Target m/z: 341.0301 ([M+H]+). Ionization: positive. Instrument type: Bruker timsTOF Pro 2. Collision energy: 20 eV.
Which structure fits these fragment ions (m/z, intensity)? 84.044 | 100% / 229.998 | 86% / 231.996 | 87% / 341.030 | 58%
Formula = C14H14BrFN2O2
Smiles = N1C(=O)CCC1C(=O)N1CCc2c(Br)ccc(F)c2C1
Name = (5R)-5-(5-bromo-8-fluoro-1,2,3,4-tetrahydroisoquinoline-2-carbonyl)pyrrolidin-2-one
